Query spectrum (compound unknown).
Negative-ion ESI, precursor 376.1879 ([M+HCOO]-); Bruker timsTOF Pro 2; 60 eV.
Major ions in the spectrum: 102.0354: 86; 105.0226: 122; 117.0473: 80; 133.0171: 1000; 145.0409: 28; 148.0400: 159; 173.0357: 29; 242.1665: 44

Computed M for [M+HCOO]-: 376.1879 - 44.9982 = 331.1897
Elemental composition C18H25N3O3 (+0.3 ppm, RDBE 8), picked from 24 formulas within 10 ppm.
Observed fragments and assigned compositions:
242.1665 C15H20N3-, loss of C4H6O5
148.0400 C8H6NO2-, loss of C11H20N2O3
133.0171 C7H3NO2-, loss of C12H23N2O3
105.0226 C6H3NO-, loss of C13H23N2O4
102.0354 C7H4N-, loss of C12H22N2O5
Fragment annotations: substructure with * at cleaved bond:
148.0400 *Oc1ccc(C#N)cc1OC
133.0171 *Oc1ccc(C#N)cc1O*
102.0354 *c1ccc(C#N)cc1*
Answer: C18H25N3O3, COc1cc(C#N)ccc1OCC(=O)NCCC1CCN(C)CC1
